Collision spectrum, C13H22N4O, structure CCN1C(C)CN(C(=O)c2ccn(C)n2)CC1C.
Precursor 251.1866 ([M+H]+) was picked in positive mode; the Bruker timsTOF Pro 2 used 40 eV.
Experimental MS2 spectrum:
86.097 3 C5H12N+
108.056 11 C5H6N3+
109.040 100 C5H5N2O+
166.098 3 C8H12N3O+
194.129 10 C10H16N3O+
206.130 2 C11H16N3O+
Collision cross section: 159.1
